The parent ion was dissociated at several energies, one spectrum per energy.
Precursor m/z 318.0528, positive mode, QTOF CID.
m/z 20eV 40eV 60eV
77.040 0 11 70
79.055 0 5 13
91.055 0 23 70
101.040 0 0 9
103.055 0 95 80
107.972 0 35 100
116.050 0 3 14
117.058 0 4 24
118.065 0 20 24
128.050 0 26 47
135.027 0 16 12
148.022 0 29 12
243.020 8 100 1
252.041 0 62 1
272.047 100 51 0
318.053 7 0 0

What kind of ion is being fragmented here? [M+H]+. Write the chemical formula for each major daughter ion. 272.047 C11H9F3N3S+, 128.050 C9H6N+, 118.065 C8H8N+, 117.058 C8H7N+. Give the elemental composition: C12H10F3N3O2S. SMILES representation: c1(NC(Cc2ccccc2)C(=O)O)nc(C(F)(F)F)ns1.
